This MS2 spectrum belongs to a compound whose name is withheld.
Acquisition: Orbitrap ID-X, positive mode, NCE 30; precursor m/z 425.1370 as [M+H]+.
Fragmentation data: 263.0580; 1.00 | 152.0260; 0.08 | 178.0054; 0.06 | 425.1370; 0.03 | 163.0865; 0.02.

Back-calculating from [M+H]+, 425.1370 - 1.0073 yields a neutral mass of 424.1297 Da.
For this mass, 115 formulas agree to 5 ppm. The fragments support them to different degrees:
C11H19F2N10O4P +0.2 ppm, 100%
C20H17FN6O4 +0.5 ppm, 100%
C21H21N4O4P -0.8 ppm, 100%
C17H22Cl2N8O +0.9 ppm, 100%
C22H21ClN4O3 -1.2 ppm, 100%
Both C22H21ClN4O3 and C20H17FN6O4 account for the product ions equally. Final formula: C22H21ClN4O3 (-1.2 ppm, RDBE 14).
My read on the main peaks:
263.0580 C13H12ClN2O2+, loss of C9H10N2O
178.0054 C9H5ClNO+, loss of C13H17N3O2
152.0260 C8H7ClN+, loss of C14H15N3O3
Pieces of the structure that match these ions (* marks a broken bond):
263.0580 *CCNC(=O)c1c(-c2ccccc2Cl)noc1C
178.0054 *c1onc(-c2ccccc2Cl)c1*
Conclusion: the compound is Cc1nn(CCNC(=O)c2c(-c3ccccc3Cl)noc2C)c(C)c1-c1ccco1, formula C22H21ClN4O3.
